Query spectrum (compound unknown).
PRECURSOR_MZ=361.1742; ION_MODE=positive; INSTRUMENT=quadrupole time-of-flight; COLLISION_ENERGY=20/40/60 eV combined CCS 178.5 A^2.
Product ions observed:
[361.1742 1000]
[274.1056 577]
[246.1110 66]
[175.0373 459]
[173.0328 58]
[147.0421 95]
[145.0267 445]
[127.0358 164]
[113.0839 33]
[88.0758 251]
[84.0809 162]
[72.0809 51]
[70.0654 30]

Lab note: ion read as [M+H]+, so M = 361.1742 - 1.0073 = 360.1669 Da.
Mass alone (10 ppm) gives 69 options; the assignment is C17H23F3N2O3, error +2.3 ppm, RDBE 6.
Explained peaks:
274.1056 C13H15F3NO2+, loss of morpholine (C4H9NO)
175.0373 C8H6F3O+, loss of C9H18N2O2
145.0267 C7H4F3+, loss of C10H20N2O3
127.0358 C7H5F2+, loss of C10H19FN2O3
88.0758 C4H10NO+, loss of C13H14F3NO2
Annotation: c1ccc(OCC(=O)NCC(C)(C)N2CCOCC2)cc1C(F)(F)F, C17H23F3N2O3
